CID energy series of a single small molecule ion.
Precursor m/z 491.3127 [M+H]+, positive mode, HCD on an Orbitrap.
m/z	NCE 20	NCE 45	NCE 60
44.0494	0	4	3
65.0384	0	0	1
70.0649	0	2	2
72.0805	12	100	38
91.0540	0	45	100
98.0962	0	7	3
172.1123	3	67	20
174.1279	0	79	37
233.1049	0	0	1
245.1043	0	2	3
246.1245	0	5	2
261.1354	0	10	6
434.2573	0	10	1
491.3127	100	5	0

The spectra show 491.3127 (C28H39N6O2+) as the strongest signal at low energy, with 91.0540 (C7H7+) taking its place at high energy.
{"fragments": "434.2573 C25H32N5O2+, 174.1279 C12H16N+, 172.1123 C12H14N+, 91.0540 C7H7+, 72.0805 C4H10N+", "formula": "C28H38N6O2", "class": "Benzylpiperidines", "smiles": "COc1cc2nc(N3CCCN(C)CC3)nc(NC3CCN(Cc4ccccc4)CC3)c2cc1OC"}
